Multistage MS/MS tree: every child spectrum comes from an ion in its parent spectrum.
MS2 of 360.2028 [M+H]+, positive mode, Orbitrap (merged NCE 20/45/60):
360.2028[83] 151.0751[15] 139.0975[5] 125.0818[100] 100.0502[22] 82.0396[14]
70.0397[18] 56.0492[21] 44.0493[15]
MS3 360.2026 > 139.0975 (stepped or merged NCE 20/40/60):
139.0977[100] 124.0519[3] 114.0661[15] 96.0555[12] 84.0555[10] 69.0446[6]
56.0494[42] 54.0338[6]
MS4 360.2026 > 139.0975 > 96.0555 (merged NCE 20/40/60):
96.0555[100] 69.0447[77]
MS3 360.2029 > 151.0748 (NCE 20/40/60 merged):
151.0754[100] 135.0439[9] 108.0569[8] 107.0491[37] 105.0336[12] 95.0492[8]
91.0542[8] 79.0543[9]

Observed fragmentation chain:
C18H26N5O3+ -(C9H15N5O)-> C9H11O2+
1. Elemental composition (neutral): C18H25N5O3
2. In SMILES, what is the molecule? COc1ccc(CC(C)CNC(=O)N2CCn3cnnc3C2)cc1OC
